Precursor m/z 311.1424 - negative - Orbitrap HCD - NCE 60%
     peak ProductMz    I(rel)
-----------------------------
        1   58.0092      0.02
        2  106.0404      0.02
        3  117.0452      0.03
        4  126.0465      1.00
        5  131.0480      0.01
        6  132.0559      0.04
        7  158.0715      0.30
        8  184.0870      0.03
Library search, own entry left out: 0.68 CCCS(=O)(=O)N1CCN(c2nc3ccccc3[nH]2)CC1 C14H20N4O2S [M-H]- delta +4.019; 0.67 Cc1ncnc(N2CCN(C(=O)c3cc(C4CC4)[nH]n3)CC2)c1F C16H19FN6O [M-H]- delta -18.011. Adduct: [M-H]-. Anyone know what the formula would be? C16H17FN6. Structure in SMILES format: Cc1ncnc(N2CCN(c3nc4ccccc4[nH]3)CC2)c1F.
